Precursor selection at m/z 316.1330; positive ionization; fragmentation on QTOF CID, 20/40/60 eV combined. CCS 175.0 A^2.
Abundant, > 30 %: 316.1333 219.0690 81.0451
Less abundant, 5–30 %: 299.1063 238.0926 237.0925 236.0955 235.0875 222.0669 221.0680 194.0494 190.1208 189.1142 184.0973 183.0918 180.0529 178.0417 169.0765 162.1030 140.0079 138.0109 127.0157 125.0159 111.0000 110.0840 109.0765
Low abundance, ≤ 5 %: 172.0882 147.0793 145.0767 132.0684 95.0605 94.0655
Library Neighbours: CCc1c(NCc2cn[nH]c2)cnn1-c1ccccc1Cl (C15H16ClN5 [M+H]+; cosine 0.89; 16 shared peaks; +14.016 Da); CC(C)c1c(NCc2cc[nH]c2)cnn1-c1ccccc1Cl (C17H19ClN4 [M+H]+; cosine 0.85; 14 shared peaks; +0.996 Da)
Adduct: [M+H]+
Formula: C16H18ClN5
Diagnostic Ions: 125.0159 = chlorobenzyl
Smiles: CC(C)c1c(NCc2cn[nH]c2)cnn1-c1ccccc1Cl
Name: 1-(2-chlorophenyl)-5-(propan-2-yl)-N-[(1H-pyrazol-4-yl)methyl]-1H-pyrazol-4-amine
